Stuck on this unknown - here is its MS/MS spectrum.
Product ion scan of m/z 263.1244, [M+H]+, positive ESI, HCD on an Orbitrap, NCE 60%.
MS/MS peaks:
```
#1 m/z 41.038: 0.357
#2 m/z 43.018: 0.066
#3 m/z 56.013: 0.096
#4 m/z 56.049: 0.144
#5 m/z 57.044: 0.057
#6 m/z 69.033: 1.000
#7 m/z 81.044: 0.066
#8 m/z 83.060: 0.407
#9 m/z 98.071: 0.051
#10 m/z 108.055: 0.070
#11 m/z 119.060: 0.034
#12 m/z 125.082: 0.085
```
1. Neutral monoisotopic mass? 262.1178
2. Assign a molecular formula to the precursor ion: C11H15N6O2+
3. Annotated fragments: 125.082 C5H9N4+, 81.044 C4H5N2+, 69.033 C4H5O+, 57.044 C2H5N2+, 56.049 C3H6N+, 56.013 C2H2NO+, 43.018 C2H3O+, 41.038 C3H5+
4. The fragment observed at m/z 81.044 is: C4H5N2+
5. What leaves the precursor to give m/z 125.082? C6H6N2O2
6. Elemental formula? C11H14N6O2
7. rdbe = 8
8. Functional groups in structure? amide
9. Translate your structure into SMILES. Cc1nc(Cn2nnc(NC(=O)C3CC3)c2C)no1
